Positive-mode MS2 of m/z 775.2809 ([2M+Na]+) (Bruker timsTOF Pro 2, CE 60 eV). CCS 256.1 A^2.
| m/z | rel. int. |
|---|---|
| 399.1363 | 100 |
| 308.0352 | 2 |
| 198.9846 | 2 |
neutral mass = 376.1457
precursor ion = C38H48N4NaO8S2+
formula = C19H24N2O4S
rdbe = 9
groups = amide; sulfonamide; benzene ring; furan
name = 4-(dimethylsulfamoyl)-5-methyl-N-[(1-phenylcyclobutyl)methyl]furan-2-carboxamide
smiles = Cc1oc(C(=O)NCC2(c3ccccc3)CCC2)cc1S(=O)(=O)N(C)C
